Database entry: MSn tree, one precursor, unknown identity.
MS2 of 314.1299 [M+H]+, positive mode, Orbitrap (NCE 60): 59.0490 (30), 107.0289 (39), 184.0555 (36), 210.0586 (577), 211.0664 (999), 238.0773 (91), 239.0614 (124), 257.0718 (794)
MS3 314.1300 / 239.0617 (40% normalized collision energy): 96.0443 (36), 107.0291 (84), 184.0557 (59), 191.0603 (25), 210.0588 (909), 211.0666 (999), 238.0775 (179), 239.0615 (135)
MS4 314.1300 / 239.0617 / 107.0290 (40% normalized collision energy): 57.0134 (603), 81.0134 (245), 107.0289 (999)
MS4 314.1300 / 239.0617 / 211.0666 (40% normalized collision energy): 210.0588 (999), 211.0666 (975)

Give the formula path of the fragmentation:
C17H17FN3O2+, minus C3H9NO gives C14H8FN2O+, minus CO gives C13H8FN2+
Question: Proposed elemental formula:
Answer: C17H16FN3O2
Question: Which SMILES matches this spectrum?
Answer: COCCNC(=O)c1nc2ccccn2c1-c1ccc(F)cc1
